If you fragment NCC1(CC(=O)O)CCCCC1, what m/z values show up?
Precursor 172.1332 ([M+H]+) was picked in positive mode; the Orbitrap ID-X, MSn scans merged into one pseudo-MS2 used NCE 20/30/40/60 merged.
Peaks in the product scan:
**5–30 %** 55.054 [C4H7+], 65.038 [C5H5+], 95.085 [C7H11+], 109.101 [C8H13+], 119.085 [C9H11+], 136.112 [C9H14N+]
**> 30 %** 55.018 [C3H3O+], 67.054 [C5H7+], 91.054, 137.096 [C9H13O+], 154.122 [C9H16NO+], 172.133 [C9H18NO2+]
